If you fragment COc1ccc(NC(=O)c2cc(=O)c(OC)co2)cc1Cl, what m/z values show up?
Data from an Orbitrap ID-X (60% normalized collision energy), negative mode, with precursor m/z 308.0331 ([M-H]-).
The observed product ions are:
BIG PEAKS, > 30 %: [82.0054, 110.0003, 167.9849]
MID-SIZE PEAKS, 5–30 %: [125.0237]
SMALL PEAKS, ≤ 5 %: [44.9977, 132.0085, 151.9901]
